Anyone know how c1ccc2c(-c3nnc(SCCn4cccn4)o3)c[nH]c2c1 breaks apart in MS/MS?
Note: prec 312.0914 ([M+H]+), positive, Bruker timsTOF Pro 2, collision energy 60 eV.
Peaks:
73.9705: 37
81.0455: 47
88.0318: 22
89.0391: 53
95.0608: 88
99.0015: 81
102.0011: 190
114.0342: 44
115.0421: 278
116.0492: 165
127.0330: 304
142.0531: 1000
144.0450: 159
